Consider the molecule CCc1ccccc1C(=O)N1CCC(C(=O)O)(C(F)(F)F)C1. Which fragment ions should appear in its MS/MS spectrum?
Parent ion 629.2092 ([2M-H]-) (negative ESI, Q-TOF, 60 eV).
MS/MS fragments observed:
strong (>30%): 210.093 158.061
medium (5-30%): 230.099 214.069 98.040 270.111 250.107 182.100 151.056 194.062
CCS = 234.7
